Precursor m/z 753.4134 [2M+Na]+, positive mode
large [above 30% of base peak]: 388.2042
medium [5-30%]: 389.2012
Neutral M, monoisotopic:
365.2137
What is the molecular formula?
C19H31N3O2S
MS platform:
Bruker timsTOF Pro 2
Energy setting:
40 eV
Collision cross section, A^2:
275.0
